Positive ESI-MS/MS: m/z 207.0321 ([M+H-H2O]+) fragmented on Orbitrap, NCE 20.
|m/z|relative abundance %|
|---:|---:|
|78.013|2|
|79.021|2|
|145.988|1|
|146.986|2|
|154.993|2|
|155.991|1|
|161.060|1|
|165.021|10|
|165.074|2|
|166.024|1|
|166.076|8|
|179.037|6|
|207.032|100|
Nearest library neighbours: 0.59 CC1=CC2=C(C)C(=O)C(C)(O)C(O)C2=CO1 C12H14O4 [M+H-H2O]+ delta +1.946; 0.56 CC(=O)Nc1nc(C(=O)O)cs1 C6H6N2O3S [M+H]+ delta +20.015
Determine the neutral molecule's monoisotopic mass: 224.0353
Candidate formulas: C7H12O6S (-0.3 ppm), C10H9ClN2O2 (+0.6 ppm), C8H5FN4O3 (+3.7 ppm), C6H10FN2O4P (-3.7 ppm), C6H7F3N4S (+4.6 ppm); 9 CHNOPSFCl formulas within 5 ppm
Formula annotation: C10H9ClN2O2
Give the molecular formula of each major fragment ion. 179.037 C9H8ClN2+; 165.021 C8H6ClN2+
Deduced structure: O=C(O)CCc1nc2c(Cl)cccc2[nH]1
